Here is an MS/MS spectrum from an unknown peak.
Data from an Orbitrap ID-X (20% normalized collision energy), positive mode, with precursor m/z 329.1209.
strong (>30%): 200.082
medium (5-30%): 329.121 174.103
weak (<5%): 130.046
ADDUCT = [M+H]+
PRECURSOR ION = C17H15F2N4O+
FORMULA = C17H14F2N4O
GROUPS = urea; benzene ring; pyrazole; aryl fluoride
SMILES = Cc1cc(NC(=O)Nc2ccc(F)c(F)c2)n(-c2ccccc2)n1
